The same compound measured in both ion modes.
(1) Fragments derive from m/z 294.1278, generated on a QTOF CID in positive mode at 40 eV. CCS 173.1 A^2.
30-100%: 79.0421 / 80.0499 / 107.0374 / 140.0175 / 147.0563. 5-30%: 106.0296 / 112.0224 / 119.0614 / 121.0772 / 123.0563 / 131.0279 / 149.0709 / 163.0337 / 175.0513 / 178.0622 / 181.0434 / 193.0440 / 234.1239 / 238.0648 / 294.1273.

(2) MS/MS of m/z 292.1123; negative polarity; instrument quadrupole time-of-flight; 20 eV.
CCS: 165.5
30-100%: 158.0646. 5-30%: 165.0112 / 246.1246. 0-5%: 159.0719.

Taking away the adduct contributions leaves 293.1205 from 294.1278 as [M+H]+; 293.1196 from 292.1123 as [M-H]-.
- what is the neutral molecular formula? C14H19N3O2S
- Main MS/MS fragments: from the [M-H]- precursor, 246.1246 C13H16N3O2-; 165.0112 C7H5N2OS-; 158.0646 C7H12NOS-
- SMILES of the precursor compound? N(C(=O)C1CSCN1C(=O)c1ccncc1)C(C)(C)C
